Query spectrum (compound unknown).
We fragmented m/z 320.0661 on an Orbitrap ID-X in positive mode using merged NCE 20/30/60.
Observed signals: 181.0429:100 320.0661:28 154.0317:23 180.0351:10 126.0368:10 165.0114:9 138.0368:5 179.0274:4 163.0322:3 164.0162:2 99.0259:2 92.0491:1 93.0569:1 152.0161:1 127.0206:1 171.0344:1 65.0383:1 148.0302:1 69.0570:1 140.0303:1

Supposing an [M+H]+ ion, M works out to 320.0661 - 1.0073 = 319.0588 Da.
38 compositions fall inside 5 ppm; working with C15H11F2N3OS (-0.8 ppm; RDBE 11).
Reading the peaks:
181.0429 C8H9N2OS+, loss of C7H3F2N
180.0351 C8H8N2OS+, loss of C7H4F2N
179.0274 C8H7N2OS+, loss of C7H5F2N
165.0114 C7H5N2OS+, loss of C8H7F2N
Compound: Cc1sc2ncn(N=Cc3c(F)cccc3F)c(=O)c2c1C; Formula: C15H11F2N3OS
